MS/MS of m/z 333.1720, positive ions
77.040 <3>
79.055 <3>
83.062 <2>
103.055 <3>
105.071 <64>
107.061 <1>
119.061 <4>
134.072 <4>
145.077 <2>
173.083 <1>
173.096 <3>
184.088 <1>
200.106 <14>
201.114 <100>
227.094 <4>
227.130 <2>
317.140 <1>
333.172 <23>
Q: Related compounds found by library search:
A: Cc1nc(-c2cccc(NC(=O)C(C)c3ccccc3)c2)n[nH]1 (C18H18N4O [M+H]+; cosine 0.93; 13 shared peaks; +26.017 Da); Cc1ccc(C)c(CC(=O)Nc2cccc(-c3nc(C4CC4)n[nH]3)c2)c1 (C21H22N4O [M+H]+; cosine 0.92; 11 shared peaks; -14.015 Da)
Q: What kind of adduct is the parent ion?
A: [M+H]+
Q: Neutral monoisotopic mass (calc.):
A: 332.1637
Q: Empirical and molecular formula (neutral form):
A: C20H20N4O
Q: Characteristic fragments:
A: 77.040 = phenyl
Q: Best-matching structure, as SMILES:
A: CC(C(=O)Nc1cccc(-c2nc(C3CC3)n[nH]2)c1)c1ccccc1
Q: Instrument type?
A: Bruker timsTOF Pro 2
Q: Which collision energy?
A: 40 eV
Q: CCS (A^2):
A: 192.2
